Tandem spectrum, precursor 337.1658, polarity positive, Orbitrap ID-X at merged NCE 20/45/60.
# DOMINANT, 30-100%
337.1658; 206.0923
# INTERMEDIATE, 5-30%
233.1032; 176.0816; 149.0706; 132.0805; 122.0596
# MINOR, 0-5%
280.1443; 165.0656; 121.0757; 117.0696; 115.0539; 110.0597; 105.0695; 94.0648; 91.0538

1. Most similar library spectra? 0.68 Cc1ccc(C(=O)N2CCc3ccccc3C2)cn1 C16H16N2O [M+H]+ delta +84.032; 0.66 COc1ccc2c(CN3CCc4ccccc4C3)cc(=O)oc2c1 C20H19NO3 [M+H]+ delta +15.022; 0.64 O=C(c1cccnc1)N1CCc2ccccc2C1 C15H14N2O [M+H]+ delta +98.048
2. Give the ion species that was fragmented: [M+H]+
3. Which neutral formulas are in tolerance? C19H20N4O2 (-0.3 ppm), C11H22ClFN8O (-1.2 ppm), C12H25F4N2O2P (-1.4 ppm), C14H20F4N4O (+3.6 ppm), C18H24O6 (+3.7 ppm); 22 CHNOPSFCl formulas within 5 ppm
4. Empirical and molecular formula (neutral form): C19H20N4O2
5. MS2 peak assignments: 233.1032 C11H13N4O2+, 206.0923 C10H12N3O2+, 176.0816 C9H10N3O+, 132.0805 C9H10N+, 105.0695 C8H9+
6. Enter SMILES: Cc1cnc2c(c1N1CCc3ccccc3C1)c(=O)n(C)c(=O)n2C
